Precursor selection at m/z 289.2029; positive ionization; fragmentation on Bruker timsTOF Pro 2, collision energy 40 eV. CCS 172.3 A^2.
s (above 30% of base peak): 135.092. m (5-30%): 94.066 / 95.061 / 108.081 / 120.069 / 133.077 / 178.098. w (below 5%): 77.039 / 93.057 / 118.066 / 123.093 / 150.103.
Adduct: [M+H]+
Formula: C16H24N4O
Smiles: Cn1cc(C2CCN(C(=O)NCC3(C4CC4)CC3)C2)cn1
